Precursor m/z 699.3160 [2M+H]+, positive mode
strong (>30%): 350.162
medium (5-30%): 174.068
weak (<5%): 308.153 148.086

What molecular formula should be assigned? C19H19N5O2
Identify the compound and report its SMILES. n1c(C)c2cc(C(=O)Nc3ccc4c(c3)CCN4C(C)=O)cnc2n1C
What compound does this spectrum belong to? N-(1-acetyl-2,3-dihydro-1H-indol-5-yl)-1,3-dimethyl-1H-pyrazolo[3,4-b]pyridine-5-carboxamide
Instrument: Bruker timsTOF Pro 2
Collision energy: stepped 20/40/60 eV
CCS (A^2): 260.2
